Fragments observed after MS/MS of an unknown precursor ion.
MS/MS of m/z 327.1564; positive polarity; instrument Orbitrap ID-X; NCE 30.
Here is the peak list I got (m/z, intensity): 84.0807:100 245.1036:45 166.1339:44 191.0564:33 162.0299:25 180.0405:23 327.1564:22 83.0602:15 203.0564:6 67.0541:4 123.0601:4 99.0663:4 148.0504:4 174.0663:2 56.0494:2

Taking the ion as [M+H]+, the neutral mass is 327.1564 - 1.0073 = 326.1491 Da.
Within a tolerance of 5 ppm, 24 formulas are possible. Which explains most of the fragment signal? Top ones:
C16H18N6O2 0.0 ppm, 91%
C8H20ClFN10O -0.9 ppm, 82%
C13H27FN2O2S2 -2.1 ppm, 66%
C11H21F3N6S -2.8 ppm, 63%
C13H19FN6O3 -3.5 ppm, 82%
In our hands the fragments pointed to C16H18N6O2: 0.0 ppm, RDBE 11.
Assign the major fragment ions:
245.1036 C12H13N4O2+, loss of C4H6N2
203.0564 C9H7N4O2+, loss of C7H12N2
191.0564 C8H7N4O2+, loss of C8H12N2
166.1339 C9H16N3+, loss of C7H3N3O2
162.0299 C7H4N3O2+, loss of C9H15N3
84.0807 C5H10N+, loss of C11H9N5O2; tetrahydropyridinium (piperidine type)
83.0602 C4H7N2+, loss of C12H12N4O2
Q: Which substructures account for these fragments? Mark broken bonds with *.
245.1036 *C1CCN(C(=O)c2ccnc3[nH]c(=O)[nH]c23)CC1
166.1339 *N1CCC(n2cc(C)cn2)CC1
162.0299 *C(=O)c1ccnc2[nH]c(=O)[nH]c12
84.0807 *C1CCN(*)CC1
It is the C16H18N6O2 compound drawn as Cc1cnn(C2CCN(C(=O)c3ccnc4[nH]c(=O)[nH]c34)CC2)c1.
